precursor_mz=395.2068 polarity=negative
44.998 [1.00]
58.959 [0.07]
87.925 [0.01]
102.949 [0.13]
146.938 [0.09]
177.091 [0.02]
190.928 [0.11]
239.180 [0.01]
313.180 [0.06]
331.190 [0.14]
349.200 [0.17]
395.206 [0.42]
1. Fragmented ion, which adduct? [M+HCOO]-
2. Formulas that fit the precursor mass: C20H30O5 (-2.1 ppm), C11H24F2N10O (-4.8 ppm), C18H29F3O3 (+4.9 ppm); 12 CHNOPSFCl formulas within 5 ppm
3. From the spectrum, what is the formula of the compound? C20H30O5
4. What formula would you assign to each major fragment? 349.200 C20H29O5-, 331.190 C20H27O4-, 313.180 C20H25O3-
5. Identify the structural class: Diterpenoids
6. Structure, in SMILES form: C=C1C(=O)C23C(O)CC4C(C)(C)CCC(O)C4(CO)C2CCC1C3O
7. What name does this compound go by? kamebakaurin
8. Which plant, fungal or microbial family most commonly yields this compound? Lamiaceae
9. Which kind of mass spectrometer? Orbitrap ID-X, MSn scans merged into one pseudo-MS2
10. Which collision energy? merged NCE 20/30/40/60
